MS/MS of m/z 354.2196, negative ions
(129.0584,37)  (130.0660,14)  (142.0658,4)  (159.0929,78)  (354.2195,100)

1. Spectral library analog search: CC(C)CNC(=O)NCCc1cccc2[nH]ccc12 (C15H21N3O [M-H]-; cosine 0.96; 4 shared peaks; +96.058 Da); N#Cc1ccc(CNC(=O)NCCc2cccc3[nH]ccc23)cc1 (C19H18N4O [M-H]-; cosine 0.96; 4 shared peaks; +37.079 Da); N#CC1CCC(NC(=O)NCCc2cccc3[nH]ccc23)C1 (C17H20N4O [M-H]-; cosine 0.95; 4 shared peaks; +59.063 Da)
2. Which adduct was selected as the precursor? [M-H]-
3. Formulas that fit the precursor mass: C14H29N9S (+0.6 ppm), C18H30FN3O3 (-0.7 ppm), C21H29N3O2 (+2.5 ppm), C16H35FNO4P (-5.3 ppm); 30 CHNOPSFCl formulas within 10 ppm
4. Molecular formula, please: C21H29N3O2
5. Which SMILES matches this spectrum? C1(NC(=O)NCCc2cccc3[nH]ccc23)CCC2(CCOCC2)CC1
6. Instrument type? Bruker timsTOF Pro 2
7. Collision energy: stepped 20/40/60 eV
8. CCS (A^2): 182.7
